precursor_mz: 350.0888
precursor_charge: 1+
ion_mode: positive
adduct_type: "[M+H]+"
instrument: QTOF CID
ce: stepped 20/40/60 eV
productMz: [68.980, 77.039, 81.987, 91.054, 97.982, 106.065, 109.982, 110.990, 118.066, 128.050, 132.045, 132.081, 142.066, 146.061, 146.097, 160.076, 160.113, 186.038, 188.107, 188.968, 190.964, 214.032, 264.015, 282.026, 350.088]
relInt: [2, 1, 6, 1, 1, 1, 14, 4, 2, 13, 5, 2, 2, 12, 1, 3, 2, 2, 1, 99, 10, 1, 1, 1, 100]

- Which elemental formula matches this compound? C17H19NO3S2
- Annotated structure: CC1CCCN(C(=O)c2csc(S(C)(=O)=O)c2)c2ccccc21
